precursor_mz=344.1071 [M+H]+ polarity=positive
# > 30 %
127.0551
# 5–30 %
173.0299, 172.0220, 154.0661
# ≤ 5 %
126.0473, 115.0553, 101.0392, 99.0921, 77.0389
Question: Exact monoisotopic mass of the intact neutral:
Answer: 343.0991
Question: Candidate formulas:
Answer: C17H17N3O3S (+2.2 ppm), C22H14FNO2 (-3.0 ppm), C13H17N3O8 (-5.1 ppm), C17H17F4NS (-5.7 ppm), C16H16F3NO4 (-9.7 ppm); 78 CHNOPSFCl formulas within 10 ppm
Question: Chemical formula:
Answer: C17H17N3O3S
Question: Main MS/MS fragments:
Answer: 173.0299 C10H7NS+, 172.0220 C10H6NS+, 154.0661 C11H8N+, 127.0551 C10H7+, 77.0389 C6H5+
Question: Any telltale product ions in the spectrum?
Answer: 77.0389 = phenyl
Question: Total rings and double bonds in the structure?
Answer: 11
Question: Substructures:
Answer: aniline nitrogen, sulfonamide, benzene ring
Question: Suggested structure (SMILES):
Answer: CCCCc1noc(CN2c3cccc4cccc(c34)S2(=O)=O)n1
Question: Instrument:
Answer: Bruker timsTOF Pro 2
Question: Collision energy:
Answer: 60 eV
Question: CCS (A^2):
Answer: 175.9
